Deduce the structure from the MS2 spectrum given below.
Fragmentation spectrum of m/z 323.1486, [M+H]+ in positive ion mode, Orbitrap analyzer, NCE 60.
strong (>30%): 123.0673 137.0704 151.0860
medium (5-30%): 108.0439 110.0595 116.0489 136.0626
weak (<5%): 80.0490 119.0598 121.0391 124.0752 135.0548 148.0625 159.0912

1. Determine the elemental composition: C18H18N4O2
2. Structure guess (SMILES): COc1cc(N2CCN(Cc3cccc(C#N)c3)CC2=O)ccn1
